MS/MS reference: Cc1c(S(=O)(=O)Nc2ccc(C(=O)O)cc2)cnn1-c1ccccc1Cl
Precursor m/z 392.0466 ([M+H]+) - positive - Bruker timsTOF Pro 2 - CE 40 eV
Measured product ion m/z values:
{120.0442, 6} "C7H6NO+";{137.0472, 9};{138.0102, 9};{157.0767, 14} "C10H9N2+";{177.0207, 4} "C9H6ClN2+";{191.0373, 5};{192.0456, 100}
